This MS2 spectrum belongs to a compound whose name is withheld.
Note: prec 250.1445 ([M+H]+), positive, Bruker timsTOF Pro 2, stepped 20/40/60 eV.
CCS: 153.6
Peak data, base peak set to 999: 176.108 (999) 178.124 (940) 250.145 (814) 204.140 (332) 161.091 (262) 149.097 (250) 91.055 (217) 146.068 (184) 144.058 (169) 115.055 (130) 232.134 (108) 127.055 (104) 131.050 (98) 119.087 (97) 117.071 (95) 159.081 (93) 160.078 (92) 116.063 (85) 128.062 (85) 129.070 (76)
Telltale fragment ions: 91.055 = benzyl/tropylium
What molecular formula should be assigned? C14H19NO3
Q: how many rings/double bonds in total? 6
Which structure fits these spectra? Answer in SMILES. COc1cccc2c1CCN(C(=O)C(C)O)CC2
